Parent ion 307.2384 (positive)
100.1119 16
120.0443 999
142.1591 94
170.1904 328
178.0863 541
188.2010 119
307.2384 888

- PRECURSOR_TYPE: [M+H]+
- Which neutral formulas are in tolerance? C18H30N2O2 (+1.3 ppm), C16H35O3P (-4.1 ppm), C17H35ClO2 (-4.7 ppm); 6 CHNOPSFCl formulas within 5 ppm
- Molecular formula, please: C18H30N2O2
- Composition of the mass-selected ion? C18H31N2O2+
- Annotate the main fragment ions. 188.2010 C11H26NO+, 178.0863 C10H12NO2+, 170.1904 C11H24N+, 142.1591 C9H20N+, 120.0443 C7H6NO+
- Known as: butacaine
- What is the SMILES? CCCCN(CCCC)CCCOC(=O)c1ccc(N)cc1
- Instrument: Orbitrap ID-X
- CE: NCE 20%
